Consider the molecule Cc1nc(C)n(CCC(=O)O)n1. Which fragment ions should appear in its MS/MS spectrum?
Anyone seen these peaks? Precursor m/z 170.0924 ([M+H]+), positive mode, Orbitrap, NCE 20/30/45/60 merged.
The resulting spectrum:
42.034   8% | 45.033   2% <C2H5O+> | 57.044   16% | 73.028   3% <C3H5O2+> | 98.071   86% <C4H8N3+>
170.092   100% <C7H12N3O2+>
